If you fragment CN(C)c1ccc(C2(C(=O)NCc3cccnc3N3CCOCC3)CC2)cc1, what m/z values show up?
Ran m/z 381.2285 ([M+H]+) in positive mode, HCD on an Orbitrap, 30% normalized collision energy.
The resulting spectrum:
# Strong
160.1120 / 165.1023 / 177.1023
# Medium
217.1337
# Weak
149.1073
